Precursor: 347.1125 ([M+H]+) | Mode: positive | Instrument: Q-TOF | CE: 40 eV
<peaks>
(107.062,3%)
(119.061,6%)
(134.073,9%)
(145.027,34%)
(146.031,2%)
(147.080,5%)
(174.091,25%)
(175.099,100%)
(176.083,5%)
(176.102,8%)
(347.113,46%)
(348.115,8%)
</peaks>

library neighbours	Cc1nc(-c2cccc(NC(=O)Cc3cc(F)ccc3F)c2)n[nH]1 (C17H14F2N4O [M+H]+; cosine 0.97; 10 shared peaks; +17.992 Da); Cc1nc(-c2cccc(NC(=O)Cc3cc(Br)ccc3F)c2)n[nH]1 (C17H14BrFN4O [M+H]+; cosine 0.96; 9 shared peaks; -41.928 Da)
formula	C17H13F3N4O
precursor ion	C17H14F3N4O+
fragments	145.027 C7H4F3+
smiles	Cc1nc(-c2cccc(NC(=O)Cc3cc(F)c(F)cc3F)c2)n[nH]1
